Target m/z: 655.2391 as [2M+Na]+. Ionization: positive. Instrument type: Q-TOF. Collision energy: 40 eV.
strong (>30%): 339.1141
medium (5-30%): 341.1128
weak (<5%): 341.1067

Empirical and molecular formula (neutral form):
C17H20N2O2S
Label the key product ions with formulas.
339.1141 C17H20N2NaO2S+
